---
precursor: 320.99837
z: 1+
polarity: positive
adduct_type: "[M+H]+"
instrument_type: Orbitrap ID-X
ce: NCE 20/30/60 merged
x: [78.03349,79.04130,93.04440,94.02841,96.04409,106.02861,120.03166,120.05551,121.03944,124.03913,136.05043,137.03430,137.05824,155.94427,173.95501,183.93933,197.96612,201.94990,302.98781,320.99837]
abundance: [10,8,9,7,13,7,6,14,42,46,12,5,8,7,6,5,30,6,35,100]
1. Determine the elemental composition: C12H9BrN4O2
2. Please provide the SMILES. O=C(NNC(=O)c1cncc(Br)c1)c1cccnc1
